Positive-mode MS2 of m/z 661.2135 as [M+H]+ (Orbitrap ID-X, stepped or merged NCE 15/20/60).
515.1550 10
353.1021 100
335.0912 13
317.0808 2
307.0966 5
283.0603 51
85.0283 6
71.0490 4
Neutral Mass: 660.2054
Formula: C32H36O15
Fragments: 515.1550 C26H27O11+, 353.1021 C20H17O6+, 335.0912 C20H15O5+, 307.0966 C19H15O4+, 283.0603 C16H11O5+, 85.0283 C4H5O2+, 71.0490 C4H7O+
Smiles: CC1OC(OCC2OC(OCC3(C)C=Cc4c(cc5occ(-c6ccc(O)cc6)c(=O)c5c4O)O3)C(O)C(O)C2O)C(O)C(O)C1O
